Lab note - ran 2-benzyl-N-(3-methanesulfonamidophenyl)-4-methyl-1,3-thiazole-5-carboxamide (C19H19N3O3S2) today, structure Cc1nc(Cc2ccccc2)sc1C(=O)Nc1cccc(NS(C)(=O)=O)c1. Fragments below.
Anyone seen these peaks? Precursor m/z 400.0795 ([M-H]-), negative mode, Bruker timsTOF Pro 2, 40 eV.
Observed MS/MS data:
211.019 | 100; 188.054 | 44; 187.075 | 34; 133.041 | 30; 70.996 | 20; 132.033 | 19; 400.081 | 12; 195.995 | 11; 185.039 | 10; 116.051 | 10;
76.970 | 9; 205.044 | 6; 321.094 | 5; 322.102 | 4; 230.039 | 4; 287.105 | 3; 204.037 | 2; 172.064 | 2; 105.022 | 2; 171.056 | 2
CCS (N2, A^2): 191.2
